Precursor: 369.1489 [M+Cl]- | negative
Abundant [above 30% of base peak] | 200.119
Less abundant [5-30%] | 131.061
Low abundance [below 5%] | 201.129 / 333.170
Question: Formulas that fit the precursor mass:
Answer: C20H22N4O (+0.4 ppm), C14H27ClF4N2 (-1.2 ppm), C9H25ClF2N8O (-3.9 ppm), C15H22F4N4 (+4.3 ppm), C19H27ClN2O (-5.1 ppm); 33 CHNOPSFCl formulas within 10 ppm
Question: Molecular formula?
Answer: C20H22N4O
Question: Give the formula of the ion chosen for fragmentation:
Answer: C20H22ClN4O-
Question: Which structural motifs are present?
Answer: urea; benzene ring; piperidine; imidazole
Question: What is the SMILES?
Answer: Cc1cccc(NC(=O)N2CCCC(c3nc4ccccc4[nH]3)C2)c1
Question: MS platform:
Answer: Bruker timsTOF Pro 2
Question: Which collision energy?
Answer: 20/40/60 eV combined
Question: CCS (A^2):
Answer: 193.7
